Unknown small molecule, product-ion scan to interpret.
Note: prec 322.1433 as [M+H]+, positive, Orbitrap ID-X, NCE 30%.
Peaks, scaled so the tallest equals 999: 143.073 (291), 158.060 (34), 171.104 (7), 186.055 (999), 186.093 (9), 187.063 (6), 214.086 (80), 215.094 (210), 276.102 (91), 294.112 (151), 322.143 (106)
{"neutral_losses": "C2H4 (ethylene) to 294.112, C2H6O (ethanol) to 276.102", "formula": "C20H19NO3", "smiles": "CCOC(=O)c1cc2ccccc2nc1COc1ccccc1C"}
